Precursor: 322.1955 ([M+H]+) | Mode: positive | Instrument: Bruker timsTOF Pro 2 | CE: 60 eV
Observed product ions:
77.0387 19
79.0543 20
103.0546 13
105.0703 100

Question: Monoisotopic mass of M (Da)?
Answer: 321.1875
Question: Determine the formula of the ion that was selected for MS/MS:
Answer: C17H28N3OS+
Question: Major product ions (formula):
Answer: 105.0703 C8H9+; 79.0543 C6H7+; 77.0387 C6H5+
Question: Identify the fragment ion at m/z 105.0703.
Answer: C8H9+
Question: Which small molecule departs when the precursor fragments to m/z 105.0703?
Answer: C9H19N3OS
Question: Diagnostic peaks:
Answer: 77.0387 = phenyl
Question: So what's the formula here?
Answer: C17H27N3OS
Question: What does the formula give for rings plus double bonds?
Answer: 6
Question: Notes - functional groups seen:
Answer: amide, tertiary amine, thioether, benzene ring, piperazine
Question: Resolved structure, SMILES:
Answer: Cc1ccc(CSCC(=O)NCCN2CCN(C)CC2)cc1
